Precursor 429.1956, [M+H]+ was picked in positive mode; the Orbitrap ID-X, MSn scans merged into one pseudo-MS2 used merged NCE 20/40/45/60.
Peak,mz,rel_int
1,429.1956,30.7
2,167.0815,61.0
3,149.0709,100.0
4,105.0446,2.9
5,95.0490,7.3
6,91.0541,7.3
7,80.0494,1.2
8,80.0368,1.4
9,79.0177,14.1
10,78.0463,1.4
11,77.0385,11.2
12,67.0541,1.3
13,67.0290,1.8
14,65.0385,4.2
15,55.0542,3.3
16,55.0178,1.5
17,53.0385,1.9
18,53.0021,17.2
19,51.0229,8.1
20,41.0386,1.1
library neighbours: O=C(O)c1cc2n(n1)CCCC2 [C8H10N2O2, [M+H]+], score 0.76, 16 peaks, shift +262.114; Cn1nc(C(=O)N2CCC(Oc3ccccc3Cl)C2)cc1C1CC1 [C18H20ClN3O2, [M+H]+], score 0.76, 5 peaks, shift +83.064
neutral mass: 428.1882
candidate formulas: C22H28N4O3S (+0.3 ppm), C20H22F2N8O (-0.3 ppm), C23H21FN8 (+2.3 ppm), C21H32O7S (+3.4 ppm), C20H30F5O2P (-4.8 ppm); 70 CHNOPSFCl formulas within 5 ppm
formula: C22H28N4O3S
smiles: O=C(c1cc2n(n1)CCCC2)N1CCN(S(=O)(=O)c2ccc3c(c2)CCCC3)CC1
